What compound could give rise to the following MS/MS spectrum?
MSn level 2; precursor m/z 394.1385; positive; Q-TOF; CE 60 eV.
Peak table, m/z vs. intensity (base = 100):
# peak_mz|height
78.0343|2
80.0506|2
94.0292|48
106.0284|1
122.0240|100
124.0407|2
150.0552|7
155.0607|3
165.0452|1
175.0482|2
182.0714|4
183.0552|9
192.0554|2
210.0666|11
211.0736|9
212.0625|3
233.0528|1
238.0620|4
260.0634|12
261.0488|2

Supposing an [M+H]+ ion, M works out to 394.1385 - 1.0073 = 393.1312 Da.
Of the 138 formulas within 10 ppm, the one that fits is C19H18F3N3O3 (+3.0 ppm, RDBE 11).
Given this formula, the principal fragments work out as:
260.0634 C13H8F2N3O+, loss of C6H11FO2
183.0552 C11H7N2O+, loss of C8H12F3NO2
150.0552 C8H8NO2+, loss of C11H11F3N2O
122.0240 C6H4NO2+, loss of C13H15F3N2O
94.0292 C5H4NO+, loss of C14H15F3N2O2
Portions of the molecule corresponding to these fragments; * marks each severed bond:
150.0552 *C(=O)c1cccnc1OCC
122.0240 *Oc1ncccc1C(*)=O
94.0292 *Oc1ncccc1*
Note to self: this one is CCOc1ncccc1C(=O)Nc1ccc(NC(=O)C2CC2)cc1C(F)(F)F, C19H18F3N3O3.
